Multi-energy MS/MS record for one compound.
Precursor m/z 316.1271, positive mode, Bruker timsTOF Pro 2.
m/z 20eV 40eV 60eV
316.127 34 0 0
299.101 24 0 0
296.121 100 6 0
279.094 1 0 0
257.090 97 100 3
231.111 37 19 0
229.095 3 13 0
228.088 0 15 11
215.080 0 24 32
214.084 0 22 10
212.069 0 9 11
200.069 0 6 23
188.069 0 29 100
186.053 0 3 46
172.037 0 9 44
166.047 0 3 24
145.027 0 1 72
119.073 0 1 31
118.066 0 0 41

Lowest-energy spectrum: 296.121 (C14H16F2N3O2+) on top. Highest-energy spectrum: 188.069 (C9H9F3N+) on top.
Question: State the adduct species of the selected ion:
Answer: [M+H]+
Question: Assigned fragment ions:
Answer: 299.101 C14H14F3N2O2+, 296.121 C14H16F2N3O2+, 257.090 C12H12F3N2O+, 231.111 C11H14F3N2+, 229.095 C11H12F3N2+, 228.088 C11H11F3N2+, 215.080 C10H10F3N2+, 214.084 C11H11F3N+
Question: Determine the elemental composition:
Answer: C14H16F3N3O2
Question: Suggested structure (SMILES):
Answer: NC(=O)CC(=O)N1CCN(c2ccc(C(F)(F)F)cc2)CC1
